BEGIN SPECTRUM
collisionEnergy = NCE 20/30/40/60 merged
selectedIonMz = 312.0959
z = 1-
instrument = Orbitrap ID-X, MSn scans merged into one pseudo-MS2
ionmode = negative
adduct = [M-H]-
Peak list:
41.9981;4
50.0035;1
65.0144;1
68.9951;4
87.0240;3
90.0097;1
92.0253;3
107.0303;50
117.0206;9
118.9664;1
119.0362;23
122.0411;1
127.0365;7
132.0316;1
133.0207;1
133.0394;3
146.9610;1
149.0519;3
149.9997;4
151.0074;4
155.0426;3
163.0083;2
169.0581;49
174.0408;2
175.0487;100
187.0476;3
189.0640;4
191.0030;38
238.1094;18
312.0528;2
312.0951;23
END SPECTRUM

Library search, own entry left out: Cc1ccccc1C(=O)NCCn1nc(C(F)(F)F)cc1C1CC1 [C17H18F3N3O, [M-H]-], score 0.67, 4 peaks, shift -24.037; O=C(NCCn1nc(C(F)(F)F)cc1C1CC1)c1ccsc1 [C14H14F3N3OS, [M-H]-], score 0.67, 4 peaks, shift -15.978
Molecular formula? C14H14F3N3O2
Which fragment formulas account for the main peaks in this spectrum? 189.0640 C8H8F3N2-; 175.0487 C7H6F3N2-; 169.0581 C8H7F2N2-; 155.0426 C7H5F2N2-; 68.9951 CF3-; 41.9981 CNO-
Are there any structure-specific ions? 41.9981 = cyanate
Identify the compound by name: 2-[5-cyclopropyl-3-(trifluoromethyl)-1H-pyrazol-1-yl]-N-(2-furylmethyl)acetamide
In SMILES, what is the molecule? c1c(C(F)(F)F)nn(CC(=O)NCc2ccco2)c1C1CC1
